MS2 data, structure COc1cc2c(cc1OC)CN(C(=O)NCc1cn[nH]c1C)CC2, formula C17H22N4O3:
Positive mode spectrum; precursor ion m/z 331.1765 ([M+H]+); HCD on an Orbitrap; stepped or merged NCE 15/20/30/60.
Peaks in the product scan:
peak_mz  Height  label
83.0602  100  C4H7N2+
95.0603  81  C5H7N2+
331.1765  67  C17H23N4O3+
220.0970  38  C12H14NO3+
249.1236  34  C13H17N2O3+
192.1019  31  C11H14NO2+
165.0911  17  C10H13O2+
138.0661  16  C6H8N3O+
176.0708  12  C10H10NO2+
194.1175  11  C11H16NO2+
189.0785  8  C11H11NO2+
150.0671  8  C7H8N3O+
205.0737  8  C11H11NO3+
56.0130  7  C2H2NO+
68.0493  6  C4H6N+
237.1236  5  C12H17N2O3+
190.0499  5  C10H8NO3+
66.0337  5  C4H4N+
204.0658  4  C11H10NO3+
177.0783  4  C10H11NO2+
